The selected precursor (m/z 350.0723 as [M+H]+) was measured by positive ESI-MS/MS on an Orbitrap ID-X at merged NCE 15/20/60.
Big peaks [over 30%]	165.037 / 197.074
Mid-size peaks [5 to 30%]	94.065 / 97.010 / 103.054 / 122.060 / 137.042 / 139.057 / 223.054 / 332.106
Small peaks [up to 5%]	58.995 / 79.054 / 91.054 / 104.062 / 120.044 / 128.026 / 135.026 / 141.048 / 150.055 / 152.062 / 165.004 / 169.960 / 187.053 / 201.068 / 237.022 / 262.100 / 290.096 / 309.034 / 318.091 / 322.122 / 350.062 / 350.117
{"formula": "C16H16ClN3O2S", "smiles": "O=C(NNC(=O)c1csc2c1CCCC2)Nc1cccc(Cl)c1"}
